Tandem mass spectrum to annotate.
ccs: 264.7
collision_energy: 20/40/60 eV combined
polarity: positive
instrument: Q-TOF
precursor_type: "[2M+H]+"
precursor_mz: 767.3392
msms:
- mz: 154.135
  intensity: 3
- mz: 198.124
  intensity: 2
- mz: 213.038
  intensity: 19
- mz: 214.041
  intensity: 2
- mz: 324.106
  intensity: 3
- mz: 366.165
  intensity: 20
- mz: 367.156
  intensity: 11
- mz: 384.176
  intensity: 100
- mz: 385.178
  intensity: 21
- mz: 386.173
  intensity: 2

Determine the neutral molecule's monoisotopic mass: 383.1667. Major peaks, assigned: 366.165 C21H24N3OS+, 213.038 C13H9OS+, 154.135 C8H16N3+. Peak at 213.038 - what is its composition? C13H9OS+. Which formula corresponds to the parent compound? C21H25N3O2S. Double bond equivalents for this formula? 11. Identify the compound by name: N-(2-aminoethyl)-1-{4H,5H-naphtho[1,2-b]thiophene-2-carbonyl}piperidine-3-carboxamide. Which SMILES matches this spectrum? NCCNC(=O)C1CCCN(C(=O)c2cc3c(s2)-c2ccccc2CC3)C1.
